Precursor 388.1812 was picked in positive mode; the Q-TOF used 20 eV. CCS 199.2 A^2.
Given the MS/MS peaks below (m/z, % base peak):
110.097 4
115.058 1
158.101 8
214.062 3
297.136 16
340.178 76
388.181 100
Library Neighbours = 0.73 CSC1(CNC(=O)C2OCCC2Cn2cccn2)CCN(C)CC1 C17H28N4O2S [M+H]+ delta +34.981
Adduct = [M+H]+
Formula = C19H25N5O2S
Smiles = CSC1(CNC(=O)c2cc(C(N)=O)n(-c3ccccc3)n2)CCN(C)CC1
